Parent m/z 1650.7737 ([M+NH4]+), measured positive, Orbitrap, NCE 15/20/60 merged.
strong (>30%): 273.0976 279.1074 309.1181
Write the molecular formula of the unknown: C74H120O39
Equivalents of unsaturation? 15
Molecule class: Prenol lipids / Terpene glycosides
Natural-product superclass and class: Terpenoids; Triterpenoids
Top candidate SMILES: CC1OC(OC2C(OC(=O)C34CCC(C)(C)CC3C3=CCC5C6(C)CCC(OC7OC(COC8OCC(O)C(O)C8OC8OCC(O)C(O)C8O)C(O)C(O)C7O)C(C)(C)C6CCC5(C)C3(C)CC4O)OC(CO)C(O)C2O)C(OC2OC(CO)C(O)C(O)C2O)C(O)C1OC1OCC(O)C(OC2OCC(O)C(O)C2O)C1O
